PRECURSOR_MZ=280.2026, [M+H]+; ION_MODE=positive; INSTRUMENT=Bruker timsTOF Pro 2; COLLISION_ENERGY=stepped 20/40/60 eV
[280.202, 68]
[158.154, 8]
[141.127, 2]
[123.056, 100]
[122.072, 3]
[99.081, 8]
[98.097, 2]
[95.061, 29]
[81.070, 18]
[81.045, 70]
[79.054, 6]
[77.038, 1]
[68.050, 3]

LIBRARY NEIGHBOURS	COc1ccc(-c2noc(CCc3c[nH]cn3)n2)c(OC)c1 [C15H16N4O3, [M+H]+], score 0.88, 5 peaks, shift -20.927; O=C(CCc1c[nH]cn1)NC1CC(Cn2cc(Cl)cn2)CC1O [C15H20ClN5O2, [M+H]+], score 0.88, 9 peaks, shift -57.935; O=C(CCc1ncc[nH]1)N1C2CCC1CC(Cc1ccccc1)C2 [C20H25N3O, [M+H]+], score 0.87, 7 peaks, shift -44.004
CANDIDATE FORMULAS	C12H26FN3O3 (-1.8 ppm), C15H25N3O2 (+2.3 ppm), C12H29N3O2S (-9.8 ppm); 8 CHNOPSFCl formulas within 10 ppm
FORMULA	C15H25N3O2
FRAGMENTS	158.154 C9H20NO+, 123.056 C6H7N2O+, 95.061 C5H7N2+, 81.070 C6H9+, 81.045 C4H5N2+
SMILES	CC(C)OC1CC(NC(=O)CCc2c[nH]cn2)C1(C)C
